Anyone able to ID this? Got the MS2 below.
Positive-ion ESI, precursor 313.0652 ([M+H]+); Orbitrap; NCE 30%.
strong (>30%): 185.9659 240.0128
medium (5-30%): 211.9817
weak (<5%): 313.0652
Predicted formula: C12H17BrN4O
What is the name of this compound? N-[1-(5-bromopyrimidin-2-yl)piperidin-4-yl]-N-methylacetamide
Resolved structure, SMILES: CC(=O)N(C)C1CCN(c2ncc(Br)cn2)CC1
